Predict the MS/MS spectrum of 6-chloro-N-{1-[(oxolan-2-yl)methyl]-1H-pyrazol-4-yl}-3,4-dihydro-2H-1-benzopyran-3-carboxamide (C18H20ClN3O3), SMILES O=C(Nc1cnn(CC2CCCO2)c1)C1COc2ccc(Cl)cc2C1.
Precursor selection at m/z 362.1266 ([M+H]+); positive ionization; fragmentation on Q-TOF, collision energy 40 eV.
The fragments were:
Ion m/z	67.0549	84.0562	85.0655	96.0560	103.0547	132.0569	133.0764	138.0665	139.0314	150.0667	150.1033	166.0975	167.0263	168.1136	204.1140	222.1248	278.0701	290.0700	344.1164	362.1272
Intensity	15	36	50	10	8	10	5	7	37	7	5	5	100	27	5	13	32	27	4	27
label	C5H7+	C3H6N3+	C5H9O+	C4H6N3+	C8H7+	-	C8H9N2+	C6H8N3O+	C8H8Cl+	C7H8N3O+	C8H12N3+	C8H12N3O+	C9H8ClO+	C8H14N3O+	C11H14N3O+	-	C13H13ClN3O2+	C14H13ClN3O2+	C18H19ClN3O2+	C18H21ClN3O3+
